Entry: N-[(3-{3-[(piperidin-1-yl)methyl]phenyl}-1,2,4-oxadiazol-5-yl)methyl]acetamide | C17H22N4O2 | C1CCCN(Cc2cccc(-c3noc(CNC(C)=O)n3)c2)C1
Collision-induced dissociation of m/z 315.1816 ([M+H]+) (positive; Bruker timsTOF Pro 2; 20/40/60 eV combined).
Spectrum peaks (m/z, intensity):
- above 30% of base peak: 315.183 [C17H23N4O2+] 116.051 [C8H6N+] 230.093 [C12H12N3O2+]
- 5-30%: 89.040 [C7H5+]
- below 5%: 84.082 [C5H10N+] 187.075 160.074 118.066 [C8H8N+] 188.082 [C10H10N3O+] 131.061 [C8H7N2+]
